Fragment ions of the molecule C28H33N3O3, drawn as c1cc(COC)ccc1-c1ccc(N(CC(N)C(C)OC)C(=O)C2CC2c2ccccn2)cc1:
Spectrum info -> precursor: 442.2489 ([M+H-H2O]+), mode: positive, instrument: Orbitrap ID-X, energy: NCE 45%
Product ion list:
strong (>30%): 59.0489 [C3H7O+] 226.1229 [C15H16NO+]
medium (5-30%): 91.0538 [C7H7+] 101.1069 [C5H13N2+] 145.0758 [C9H9N2+] 173.1324 185.1073 [C12H13N2+] 208.1117 [C15H14N+] 234.1283 [C17H16N+] 266.1538 [C18H20NO+] 442.2504 [C28H32N3O2+]
weak (<5%): 118.0648 [C8H8N+] 140.1066 157.0756 [C10H9N2+]
